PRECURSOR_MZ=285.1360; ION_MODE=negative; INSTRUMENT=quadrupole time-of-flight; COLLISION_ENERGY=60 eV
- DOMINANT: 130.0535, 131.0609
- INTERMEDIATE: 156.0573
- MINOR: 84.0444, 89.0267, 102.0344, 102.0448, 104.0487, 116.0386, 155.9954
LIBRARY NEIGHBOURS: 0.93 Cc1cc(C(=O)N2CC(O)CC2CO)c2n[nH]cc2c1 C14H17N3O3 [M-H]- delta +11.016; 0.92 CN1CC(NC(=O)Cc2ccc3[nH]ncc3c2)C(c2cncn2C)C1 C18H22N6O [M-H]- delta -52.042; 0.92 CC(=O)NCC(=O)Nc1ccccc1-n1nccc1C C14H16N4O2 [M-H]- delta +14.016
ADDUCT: [M-H]-
CANDIDATE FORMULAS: C15H18N4O2 (+1.1 ppm), C9H24Cl2N6 (-2.4 ppm), C9H20F2N4O4 (-6.9 ppm), C11H24ClFN2O3 (-9.3 ppm), C13H17F3N4 (+9.6 ppm); 24 CHNOPSFCl formulas within 10 ppm
FORMULA: C15H18N4O2
FRAGMENTS: 156.0573 C9H6N3-, 131.0609 C8H7N2-, 130.0535 C8H6N2-, 116.0386 C7H4N2-, 84.0444 C4H6NO-
GROUPS: amide; benzene ring; pyrazole
NAME: N-[2-(cyclopropylformamido)ethyl]-5-methyl-1H-indazole-3-carboxamide
SMILES: Cc1ccc2[nH]nc(C(=O)NCCNC(=O)C3CC3)c2c1
